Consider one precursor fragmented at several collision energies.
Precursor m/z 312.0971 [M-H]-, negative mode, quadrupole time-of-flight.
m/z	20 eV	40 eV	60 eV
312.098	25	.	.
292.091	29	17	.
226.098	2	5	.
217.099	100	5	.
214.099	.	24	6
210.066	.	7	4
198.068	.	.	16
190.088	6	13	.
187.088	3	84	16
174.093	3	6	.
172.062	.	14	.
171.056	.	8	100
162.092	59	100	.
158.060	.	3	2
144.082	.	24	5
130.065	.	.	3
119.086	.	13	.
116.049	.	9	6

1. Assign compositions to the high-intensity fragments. 292.091 C14H12F2N3O2-; 198.068 C11H8N3O-; 162.092 C10H12NO-; 144.082 C10H10N-; 119.086 C9H11-
2. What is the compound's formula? C14H14F3N3O2
3. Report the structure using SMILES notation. c1(C(=O)NCc2nc(C(F)(F)F)no2)ccc(C(C)C)cc1
